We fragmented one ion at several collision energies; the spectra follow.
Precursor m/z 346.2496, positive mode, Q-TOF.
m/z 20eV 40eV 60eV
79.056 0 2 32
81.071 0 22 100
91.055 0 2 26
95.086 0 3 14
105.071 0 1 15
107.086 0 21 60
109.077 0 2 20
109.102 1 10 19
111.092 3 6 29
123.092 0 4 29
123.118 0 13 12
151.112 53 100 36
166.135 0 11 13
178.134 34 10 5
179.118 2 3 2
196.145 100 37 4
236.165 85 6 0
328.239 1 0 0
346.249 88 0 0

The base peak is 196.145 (C10H18N3O+) when the collision energy is low and 81.071 (C6H9+) when it is high.
Precursor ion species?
[M+H]+
MS2 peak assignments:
236.165 C14H22NO2+; 196.145 C10H18N3O+; 178.134 C10H16N3+; 166.135 C9H16N3+; 151.112 C10H15O+; 123.118 C9H15+; 123.092 C7H11N2+; 111.092 C6H11N2+
Neutral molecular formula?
C20H31N3O2
Suggested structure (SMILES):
Cc1nn(C)c(C)c1C1OCCC1NC(=O)C=C1CCC(C)(C)CC1
What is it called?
2-(4,4-dimethylcyclohexylidene)-N-[(2R,3S)-2-(1,3,5-trimethyl-1H-pyrazol-4-yl)oxolan-3-yl]acetamide
